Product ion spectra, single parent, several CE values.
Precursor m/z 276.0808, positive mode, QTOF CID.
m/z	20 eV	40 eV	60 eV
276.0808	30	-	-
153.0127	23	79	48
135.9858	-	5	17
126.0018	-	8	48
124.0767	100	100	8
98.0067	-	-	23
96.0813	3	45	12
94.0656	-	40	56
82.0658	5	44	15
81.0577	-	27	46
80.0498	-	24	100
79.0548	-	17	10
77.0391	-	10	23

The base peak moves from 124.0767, C7H10NO+, at the lowest energy to 80.0498, C5H6N+, at the highest.
Which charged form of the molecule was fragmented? [M+H]+. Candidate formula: C13H13N3O2S. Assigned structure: CC(C)c1cnc(Cn2cnc3ccsc3c2=O)o1. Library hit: 3-{[5-(propan-2-yl)-1,3-oxazol-2-yl]methyl}-3H,4H-thieno[3,2-d]pyrimidin-4-one.
